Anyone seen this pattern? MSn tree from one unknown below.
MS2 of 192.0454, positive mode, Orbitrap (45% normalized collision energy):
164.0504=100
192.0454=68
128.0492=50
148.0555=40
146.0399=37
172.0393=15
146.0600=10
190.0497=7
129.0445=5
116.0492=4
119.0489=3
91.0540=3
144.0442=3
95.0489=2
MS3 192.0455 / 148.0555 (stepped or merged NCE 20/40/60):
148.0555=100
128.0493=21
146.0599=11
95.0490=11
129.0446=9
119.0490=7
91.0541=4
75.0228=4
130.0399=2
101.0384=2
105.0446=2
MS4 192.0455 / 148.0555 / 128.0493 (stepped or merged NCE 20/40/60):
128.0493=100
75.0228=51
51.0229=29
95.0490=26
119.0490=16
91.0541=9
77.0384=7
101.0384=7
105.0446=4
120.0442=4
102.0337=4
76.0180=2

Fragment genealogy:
C10H7FNO2+, minus CO2 gives C9H7FN+, minus FH gives C9H6N+
{"adduct": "[M+H]+", "formula": "C10H6FNO2", "smiles": "O=C(O)c1cnc2c(F)cccc2c1", "name": "8-Fluoroquinoline-3-carboxylic acid"}
